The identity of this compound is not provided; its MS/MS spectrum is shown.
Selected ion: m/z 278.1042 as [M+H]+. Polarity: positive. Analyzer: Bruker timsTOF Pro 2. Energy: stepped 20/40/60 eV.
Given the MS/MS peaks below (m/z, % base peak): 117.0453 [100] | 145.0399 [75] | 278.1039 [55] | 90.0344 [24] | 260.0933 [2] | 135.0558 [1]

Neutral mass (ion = [M+H]+): 278.1042 - 1.0073 = 277.0969 Da.
Got 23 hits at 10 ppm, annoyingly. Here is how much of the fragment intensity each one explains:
C15H11N5O +2.0 ppm, 100%
C12H12FN5O2 -2.1 ppm, 100%
C13H16N3O2P -3.9 ppm, 100%
C14H16ClN3O -4.6 ppm, 100%
Fragment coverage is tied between C15H11N5O and C12H12FN5O2; the assignment is C15H11N5O (+2.0 ppm, RDBE 13).
Assign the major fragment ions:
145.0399 C8H5N2O+, loss of C7H7N3
117.0453 C7H5N2+, loss of C8H7N3O
Structural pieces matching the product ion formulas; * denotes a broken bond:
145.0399 *C(=O)c1cc2cccn2cn1
Spectrum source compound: O=C(Nc1nc2ccccc2[nH]1)c1cc2cccn2cn1, C15H11N5O.
